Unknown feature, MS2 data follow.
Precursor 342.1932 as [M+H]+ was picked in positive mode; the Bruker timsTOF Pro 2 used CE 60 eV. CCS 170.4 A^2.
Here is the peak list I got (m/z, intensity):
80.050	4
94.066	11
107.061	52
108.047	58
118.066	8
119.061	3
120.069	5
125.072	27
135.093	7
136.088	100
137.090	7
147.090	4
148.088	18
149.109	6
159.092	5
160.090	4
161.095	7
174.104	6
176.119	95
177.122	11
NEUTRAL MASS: 341.1852
PRECURSOR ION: C18H24N5O2+
FRAGMENTS: 176.119 C10H14N3+, 136.088 C7H10N3+, 125.072 C6H9N2O+, 108.047 C6H6NO+, 107.061 C6H7N2+
FORMULA: C18H23N5O2
GROUPS: amide, pyridine, pyrrolidine, pyrimidine
SMILES: CC(=O)NCc1cc(OC2CCN(c3cc(C)nc(C)n3)C2)ccn1
